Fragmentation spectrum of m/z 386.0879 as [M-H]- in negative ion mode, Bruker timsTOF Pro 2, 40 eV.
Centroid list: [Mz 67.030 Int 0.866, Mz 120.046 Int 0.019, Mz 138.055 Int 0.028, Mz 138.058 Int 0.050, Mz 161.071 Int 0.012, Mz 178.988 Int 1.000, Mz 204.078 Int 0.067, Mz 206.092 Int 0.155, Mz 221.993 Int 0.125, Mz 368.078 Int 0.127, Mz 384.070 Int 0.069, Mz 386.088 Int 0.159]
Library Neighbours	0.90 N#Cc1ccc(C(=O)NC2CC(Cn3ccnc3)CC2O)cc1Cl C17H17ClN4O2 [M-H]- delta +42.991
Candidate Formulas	C17H17ClF3N3O2 (-2.5 ppm), C12H23ClN3O7P (-2.7 ppm), C18H21ClF2NO2P (-3.8 ppm), C16H17N7OS2 (+4.1 ppm), C10H20Cl2FN9S (+7.3 ppm); 151 CHNOPSFCl formulas within 10 ppm
Formula	C17H17ClF3N3O2
Fragments	368.078 C17H14ClF3N3O-, 206.092 C10H12N3O2-, 178.988 C7H3ClF3-, 138.058 C7H8NO2-, 67.030 C3H3N2-
Groups	amide; alcohol; benzene ring; imidazole; trifluoromethyl; aryl chloride
Smiles	O=C(NC1CC(Cn2ccnc2)CC1O)c1cc(Cl)cc(C(F)(F)F)c1
